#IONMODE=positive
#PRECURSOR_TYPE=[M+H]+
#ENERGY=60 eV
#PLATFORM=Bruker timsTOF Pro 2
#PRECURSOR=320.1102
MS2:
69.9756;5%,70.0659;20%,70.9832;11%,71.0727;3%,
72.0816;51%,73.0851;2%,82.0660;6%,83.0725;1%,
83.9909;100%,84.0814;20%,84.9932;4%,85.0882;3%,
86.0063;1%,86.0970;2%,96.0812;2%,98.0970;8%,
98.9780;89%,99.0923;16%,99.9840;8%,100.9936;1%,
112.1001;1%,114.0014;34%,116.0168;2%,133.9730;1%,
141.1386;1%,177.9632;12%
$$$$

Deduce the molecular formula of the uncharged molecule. C12H21N3O3S2. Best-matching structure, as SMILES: CCC1CN(C)CCCN1S(=O)(=O)c1cc(OC)ns1.
